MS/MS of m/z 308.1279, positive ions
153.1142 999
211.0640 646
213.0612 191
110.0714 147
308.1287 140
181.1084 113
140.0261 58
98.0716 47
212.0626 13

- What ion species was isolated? [M+H]+
- What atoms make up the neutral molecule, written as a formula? C14H18ClN5O
- Assign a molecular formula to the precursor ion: C14H19ClN5O+
- What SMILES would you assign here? Cc1nnc(CN(C)CC(=O)Nc2ccc(Cl)cc2)n1C
- Instrument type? Bruker timsTOF Pro 2
- Which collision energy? 20 eV
- Collision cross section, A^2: 178.6
